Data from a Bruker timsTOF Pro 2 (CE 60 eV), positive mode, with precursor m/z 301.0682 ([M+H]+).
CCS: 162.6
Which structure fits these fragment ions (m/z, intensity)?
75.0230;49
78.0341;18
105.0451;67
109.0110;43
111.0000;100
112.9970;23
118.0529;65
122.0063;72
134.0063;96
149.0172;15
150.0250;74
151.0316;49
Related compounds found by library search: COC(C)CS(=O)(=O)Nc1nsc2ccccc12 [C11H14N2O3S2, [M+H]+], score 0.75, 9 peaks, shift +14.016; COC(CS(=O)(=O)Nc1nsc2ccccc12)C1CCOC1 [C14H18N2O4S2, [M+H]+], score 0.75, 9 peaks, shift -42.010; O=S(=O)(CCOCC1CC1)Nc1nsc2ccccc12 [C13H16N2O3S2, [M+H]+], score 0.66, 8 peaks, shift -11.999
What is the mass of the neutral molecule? 300.0602
Candidate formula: C12H16N2O3S2
What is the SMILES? CCC(CS(=O)(=O)Nc1nsc2ccccc12)OC
